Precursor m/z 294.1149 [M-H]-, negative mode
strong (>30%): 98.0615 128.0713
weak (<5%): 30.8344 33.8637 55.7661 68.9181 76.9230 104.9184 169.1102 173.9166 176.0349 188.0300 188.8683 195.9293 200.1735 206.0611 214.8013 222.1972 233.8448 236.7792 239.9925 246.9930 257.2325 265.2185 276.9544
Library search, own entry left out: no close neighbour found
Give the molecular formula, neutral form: C15H18FNO4
Formula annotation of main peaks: 128.0713 C6H10NO2-; 98.0615 C5H8NO-
Functional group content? carboxylic acid; amide; benzene ring; aryl fluoride
Translate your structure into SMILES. C(=O)(O)C(CNC(=O)C1CCCOC1)c1ccc(F)cc1
Which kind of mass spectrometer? Bruker timsTOF Pro 2
CE: 60 eV
CCS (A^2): 171.3
